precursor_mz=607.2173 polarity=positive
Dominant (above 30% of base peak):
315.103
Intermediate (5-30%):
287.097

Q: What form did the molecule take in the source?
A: [2M+Na]+
Q: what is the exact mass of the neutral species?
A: 292.1136
Q: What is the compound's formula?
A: C14H14F2N4O
Q: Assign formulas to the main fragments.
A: 315.103 C14H14F2N4NaO+
Q: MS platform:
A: Bruker timsTOF Pro 2
Q: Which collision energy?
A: 40 eV
Q: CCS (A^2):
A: 236.0
